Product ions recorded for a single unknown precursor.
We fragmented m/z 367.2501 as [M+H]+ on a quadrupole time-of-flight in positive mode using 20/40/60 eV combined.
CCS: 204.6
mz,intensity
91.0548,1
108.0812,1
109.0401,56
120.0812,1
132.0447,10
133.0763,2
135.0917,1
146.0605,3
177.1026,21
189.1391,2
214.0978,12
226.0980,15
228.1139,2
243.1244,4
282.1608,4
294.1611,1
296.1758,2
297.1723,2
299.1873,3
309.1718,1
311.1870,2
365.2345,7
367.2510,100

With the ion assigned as [M+H]+, the free molecule has mass 367.2501 - 1.0073 = 366.2428.
The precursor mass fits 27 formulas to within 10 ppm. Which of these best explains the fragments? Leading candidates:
C19H31FN4O2 -0.8 ppm, 70%
C14H32ClFN8 +1.6 ppm, 95%
C20H35N2O2P -2.2 ppm, 65%
C22H30N4O +2.4 ppm, 100%
Assigned: C22H30N4O; ppm error +2.4; rings + double bonds 10.
Major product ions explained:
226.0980 C13H12N3O+, loss of C9H19N
214.0978 C12H12N3O+, loss of C10H19N
177.1026 C10H13N2O+, loss of C12H18N2
132.0447 C8H6NO+, loss of C14H25N3
109.0401 C5H5N2O+, loss of C17H26N2
Bond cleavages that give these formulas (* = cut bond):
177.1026 *C(=O)c1cnn(C2CCCC2)c1C
109.0401 *C(=O)c1cnn(*)c1C
Verdict: Cc1c(C(=O)Nc2cccc3c2CN(CC(C)C)C3)cnn1C1CCCC1 (formula C22H30N4O).
